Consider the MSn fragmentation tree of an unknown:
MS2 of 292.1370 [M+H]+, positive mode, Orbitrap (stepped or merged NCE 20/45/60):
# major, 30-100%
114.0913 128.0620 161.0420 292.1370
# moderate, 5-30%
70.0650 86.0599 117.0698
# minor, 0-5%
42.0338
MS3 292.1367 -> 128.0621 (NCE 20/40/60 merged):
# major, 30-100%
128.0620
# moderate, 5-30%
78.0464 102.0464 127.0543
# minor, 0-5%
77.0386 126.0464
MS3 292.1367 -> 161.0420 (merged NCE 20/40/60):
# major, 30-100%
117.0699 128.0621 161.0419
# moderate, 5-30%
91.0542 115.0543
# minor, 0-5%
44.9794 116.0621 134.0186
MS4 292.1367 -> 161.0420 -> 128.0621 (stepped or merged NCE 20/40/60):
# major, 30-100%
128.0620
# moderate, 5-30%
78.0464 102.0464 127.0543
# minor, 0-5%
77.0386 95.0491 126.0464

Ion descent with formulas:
C16H22NO2S+ -(C6H13NO2)-> C10H9S+ -(HS)-> C10H8+
1. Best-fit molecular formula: C16H21NO2S
2. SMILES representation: OC1CN(CCCOCCc2ccc3sccc3c2)C1
3. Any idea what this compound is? Edonerpic
